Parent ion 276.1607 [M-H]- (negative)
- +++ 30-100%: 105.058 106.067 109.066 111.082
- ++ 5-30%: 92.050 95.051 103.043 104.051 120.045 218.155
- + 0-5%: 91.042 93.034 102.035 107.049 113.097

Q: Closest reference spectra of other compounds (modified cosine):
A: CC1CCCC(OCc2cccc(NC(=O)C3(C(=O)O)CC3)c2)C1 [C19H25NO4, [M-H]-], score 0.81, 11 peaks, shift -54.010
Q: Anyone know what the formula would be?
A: C16H23NO3
Q: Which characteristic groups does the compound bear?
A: amide; alcohol; benzene ring
Q: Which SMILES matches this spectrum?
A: CC1CCCC(OCc2cccc(NC(=O)CO)c2)C1
Q: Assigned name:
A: 2-hydroxy-N-(3-{[(3-methylcyclohexyl)oxy]methyl}phenyl)acetamide
Q: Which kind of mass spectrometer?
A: Bruker timsTOF Pro 2
Q: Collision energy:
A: 60 eV
Q: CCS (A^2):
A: 173.1
